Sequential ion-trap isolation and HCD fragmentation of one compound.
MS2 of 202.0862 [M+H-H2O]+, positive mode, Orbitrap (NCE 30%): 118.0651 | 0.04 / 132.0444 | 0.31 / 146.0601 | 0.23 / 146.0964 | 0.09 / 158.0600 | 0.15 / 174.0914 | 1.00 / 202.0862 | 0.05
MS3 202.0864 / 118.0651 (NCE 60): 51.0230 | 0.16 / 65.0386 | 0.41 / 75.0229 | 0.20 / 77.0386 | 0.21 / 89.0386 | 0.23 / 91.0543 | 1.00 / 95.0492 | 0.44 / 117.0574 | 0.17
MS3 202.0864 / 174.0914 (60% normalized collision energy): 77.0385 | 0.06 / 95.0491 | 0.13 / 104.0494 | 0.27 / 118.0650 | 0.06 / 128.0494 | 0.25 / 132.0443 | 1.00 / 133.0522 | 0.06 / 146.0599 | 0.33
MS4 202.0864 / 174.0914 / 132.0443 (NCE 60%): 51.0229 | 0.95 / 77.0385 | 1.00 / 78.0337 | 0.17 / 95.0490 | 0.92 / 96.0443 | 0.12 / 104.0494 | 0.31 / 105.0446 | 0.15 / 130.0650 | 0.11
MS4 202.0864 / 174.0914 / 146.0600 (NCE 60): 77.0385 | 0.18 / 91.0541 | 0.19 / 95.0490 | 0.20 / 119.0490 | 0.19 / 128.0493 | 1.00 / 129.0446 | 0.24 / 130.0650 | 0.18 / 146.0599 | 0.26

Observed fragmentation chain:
C12H12NO2+, minus C4H4O2 gives C8H8N+
C12H12NO2+, minus CO gives C11H12NO+, minus C3H6 gives C8H6NO+
C12H12NO2+, minus CO gives C11H12NO+, minus C2H4 gives C9H8NO+
{"formula": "C12H13NO3", "smiles": "O=C(O)CCC1Cc2ccccc2NC1=O"}
